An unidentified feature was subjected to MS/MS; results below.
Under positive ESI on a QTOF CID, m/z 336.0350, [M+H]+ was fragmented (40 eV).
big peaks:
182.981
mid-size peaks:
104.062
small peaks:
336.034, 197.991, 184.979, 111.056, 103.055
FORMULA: C14H14BrN3O2
SMILES: Cc1cccc(CNC(=O)c2ccc(=O)n(C)n2)c1Br
